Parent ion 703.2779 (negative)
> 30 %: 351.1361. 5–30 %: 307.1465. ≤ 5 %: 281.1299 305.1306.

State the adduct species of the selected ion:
[2M-H]-
Formula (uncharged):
C20H20N2O4
Can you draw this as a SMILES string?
CN(C)C(=O)c1cccc(C(=O)Nc2ccc(C3CC3C(=O)O)cc2)c1
Instrument:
Bruker timsTOF Pro 2
Energy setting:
20/40/60 eV combined
Collision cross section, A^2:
260.2
